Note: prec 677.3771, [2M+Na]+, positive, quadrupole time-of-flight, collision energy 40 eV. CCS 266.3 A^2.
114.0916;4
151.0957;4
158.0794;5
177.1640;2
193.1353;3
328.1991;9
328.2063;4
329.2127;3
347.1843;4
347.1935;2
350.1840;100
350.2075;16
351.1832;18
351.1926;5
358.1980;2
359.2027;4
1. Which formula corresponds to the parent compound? C19H25N3O2
2. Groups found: amide, primary amine, benzene ring, indole, morpholine
3. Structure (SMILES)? NCCCn1ccc2cc(C(=O)N3CCOCC34CCC4)ccc21
